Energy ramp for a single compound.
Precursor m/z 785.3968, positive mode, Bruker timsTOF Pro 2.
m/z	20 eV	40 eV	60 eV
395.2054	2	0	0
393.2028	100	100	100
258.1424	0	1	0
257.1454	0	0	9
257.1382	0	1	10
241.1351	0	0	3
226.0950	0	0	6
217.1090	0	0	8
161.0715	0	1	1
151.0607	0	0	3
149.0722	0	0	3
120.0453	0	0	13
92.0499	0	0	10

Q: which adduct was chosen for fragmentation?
[2M+H]+
Label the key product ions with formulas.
393.2028 C21H25N6O2+, 257.1382 C14H17N4O+, 120.0453 C7H6NO+
Formula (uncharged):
C21H24N6O2
2D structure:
Cc1cccnc1C(=O)NC1(C2CCN(c3ncnc4onc(C)c34)CC2)CC1
